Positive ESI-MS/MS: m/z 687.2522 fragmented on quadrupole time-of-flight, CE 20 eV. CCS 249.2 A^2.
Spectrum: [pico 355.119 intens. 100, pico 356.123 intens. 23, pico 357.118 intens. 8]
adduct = [2M+Na]+
formula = C16H20N4O2S
